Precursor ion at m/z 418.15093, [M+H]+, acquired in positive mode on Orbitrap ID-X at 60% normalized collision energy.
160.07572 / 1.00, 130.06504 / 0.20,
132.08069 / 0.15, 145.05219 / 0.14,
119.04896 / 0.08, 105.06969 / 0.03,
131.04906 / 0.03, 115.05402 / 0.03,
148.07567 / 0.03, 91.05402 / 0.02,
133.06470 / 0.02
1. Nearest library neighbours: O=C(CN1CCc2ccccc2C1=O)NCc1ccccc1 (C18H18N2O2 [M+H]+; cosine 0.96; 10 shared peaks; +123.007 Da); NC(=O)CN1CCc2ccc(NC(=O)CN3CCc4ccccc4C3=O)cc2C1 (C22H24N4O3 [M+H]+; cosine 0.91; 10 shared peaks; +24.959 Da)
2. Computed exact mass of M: 417.1437
3. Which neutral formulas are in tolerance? C22H19N5O4 (-0.1 ppm), C16H30Cl2FN3O2S (+4.0 ppm), C15H30ClFN3O3PS (+4.4 ppm); 80 CHNOPSFCl formulas within 5 ppm
4. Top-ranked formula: C22H19N5O4
5. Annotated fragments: 160.07572 C10H10NO+, 145.05219 C9H7NO+, 132.08069 C9H10N+, 131.04906 C9H7O+, 130.06504 C9H8N+, 119.04896 C8H7O+, 115.05402 C9H7+, 105.06969 C8H9+
6. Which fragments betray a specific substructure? 91.05402 = benzyl/tropylium
7. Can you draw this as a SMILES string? CC1(c2cccc(-c3noc(CN4CCc5ccccc5C4=O)n3)c2)NC(=O)NC1=O
